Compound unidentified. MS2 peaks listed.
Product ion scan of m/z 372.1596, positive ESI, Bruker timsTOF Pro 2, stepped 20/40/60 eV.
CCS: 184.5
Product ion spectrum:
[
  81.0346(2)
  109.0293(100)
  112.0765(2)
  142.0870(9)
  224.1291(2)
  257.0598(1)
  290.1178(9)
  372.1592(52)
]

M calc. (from [M+H]+): 372.1596 - 1.0073 = 371.1523 Da
73 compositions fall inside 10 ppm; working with C16H25N3O5S (+2.2 ppm; RDBE 6).
Fragment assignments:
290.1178 C11H20N3O4S+, loss of C5H6O
109.0293 C6H5O2+, loss of C10H21N3O3S
These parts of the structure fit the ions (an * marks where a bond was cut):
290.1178 *C(=O)N1CCN(S(=O)(=O)N2CC(C)OC(C)C2)CC1
109.0293 *C(=O)c1occc1C
Formula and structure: C16H25N3O5S; Cc1ccoc1C(=O)N1CCN(S(=O)(=O)N2CC(C)OC(C)C2)CC1
